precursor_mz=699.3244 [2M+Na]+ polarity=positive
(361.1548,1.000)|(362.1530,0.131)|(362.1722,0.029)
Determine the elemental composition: C17H26N2O3S
Sum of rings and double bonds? 6
Instrument: Bruker timsTOF Pro 2
CE: 20 eV
CCS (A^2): 261.2
